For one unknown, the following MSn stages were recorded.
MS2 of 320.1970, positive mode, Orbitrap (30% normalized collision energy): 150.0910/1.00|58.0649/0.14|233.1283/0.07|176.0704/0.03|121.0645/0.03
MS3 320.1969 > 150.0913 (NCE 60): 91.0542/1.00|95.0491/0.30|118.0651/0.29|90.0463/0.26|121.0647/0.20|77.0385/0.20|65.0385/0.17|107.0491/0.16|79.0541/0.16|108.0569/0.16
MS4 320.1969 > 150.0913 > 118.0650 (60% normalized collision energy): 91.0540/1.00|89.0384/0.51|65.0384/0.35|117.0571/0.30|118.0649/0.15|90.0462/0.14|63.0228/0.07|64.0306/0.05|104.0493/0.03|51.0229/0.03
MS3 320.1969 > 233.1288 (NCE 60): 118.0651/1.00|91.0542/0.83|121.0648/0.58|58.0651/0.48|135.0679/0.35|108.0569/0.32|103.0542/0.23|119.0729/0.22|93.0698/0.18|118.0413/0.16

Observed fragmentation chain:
C17H26N3O3+ -(C8H14N2O2)-> C9H12NO+ -(CH4O)-> C8H8N+
C17H26N3O3+ -(C4H9NO)-> C13H17N2O2+
ADDUCT	[M+H]+
FORMULA	C17H25N3O3
SMILES	COc1ccccc1C(CNC(=O)NC1CC1)N1CCOCC1
